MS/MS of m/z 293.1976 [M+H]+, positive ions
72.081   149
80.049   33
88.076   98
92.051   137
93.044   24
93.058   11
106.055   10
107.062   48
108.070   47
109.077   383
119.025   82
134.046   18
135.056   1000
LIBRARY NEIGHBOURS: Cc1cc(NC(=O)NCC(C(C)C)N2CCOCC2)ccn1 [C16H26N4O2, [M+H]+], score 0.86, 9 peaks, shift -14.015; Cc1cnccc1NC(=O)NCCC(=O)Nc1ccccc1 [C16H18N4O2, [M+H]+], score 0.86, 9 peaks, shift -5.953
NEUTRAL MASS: 292.1899
FORMULA: C15H24N4O2
FRAGMENTS: 135.056 C7H7N2O+; 109.077 C6H9N2+; 92.051 C6H6N+; 88.076 C4H10NO+; 72.081 C4H10N+
SMILES: Cc1cc(NC(=O)NCC(C)(C)N2CCOCC2)ccn1
INSTRUMENT: Bruker timsTOF Pro 2
COLLISION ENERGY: 60 eV
CCS: 172.6
